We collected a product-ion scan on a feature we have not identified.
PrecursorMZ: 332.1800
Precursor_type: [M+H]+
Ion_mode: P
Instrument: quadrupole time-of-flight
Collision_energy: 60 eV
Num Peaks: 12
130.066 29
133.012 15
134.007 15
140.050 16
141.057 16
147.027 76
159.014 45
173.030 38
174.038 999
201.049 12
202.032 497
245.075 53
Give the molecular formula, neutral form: C18H25N3OS. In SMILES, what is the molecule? c1(-c2ccc(C(=O)N(CCN(C)C)C(C)C)cc2)nc(C)cs1.
